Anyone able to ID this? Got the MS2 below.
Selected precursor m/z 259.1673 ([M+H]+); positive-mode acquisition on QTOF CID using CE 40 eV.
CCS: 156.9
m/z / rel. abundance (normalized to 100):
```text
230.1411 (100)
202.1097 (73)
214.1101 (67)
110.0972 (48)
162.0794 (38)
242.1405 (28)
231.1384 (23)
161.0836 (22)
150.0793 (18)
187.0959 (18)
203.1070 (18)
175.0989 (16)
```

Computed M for [M+H]+: 259.1673 - 1.0073 = 258.1600
Entry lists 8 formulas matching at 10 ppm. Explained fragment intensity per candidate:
C10H19FN6O -1.6 ppm, 77%
C13H18N6 +2.8 ppm, 96%
C12H23ClN4 -4.3 ppm, 88%
C7H20F2N6O2 -6.0 ppm, 44%
C12H22N2O4 +8.0 ppm, 75%
Chosen: C13H18N6. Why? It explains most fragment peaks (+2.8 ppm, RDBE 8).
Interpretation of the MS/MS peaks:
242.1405 C13H16N5+, loss of ammonia (H3N)
231.1384 C11H15N6+, loss of ethylene (C2H4)
230.1411 C12H16N5+, loss of CH3N
214.1101 C11H12N5+, loss of C2H7N
202.1097 C10H12N5+, loss of C3H7N
162.0794 C7H8N5+, loss of C6H11N
161.0836 C8H9N4+, loss of C5H10N2
150.0793 C6H8N5+, loss of C7H11N
110.0972 C7H12N+, loss of C6H7N5
Final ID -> N1CCC2C1CCCN2c1ncnc2c1cnn2C | C13H18N6
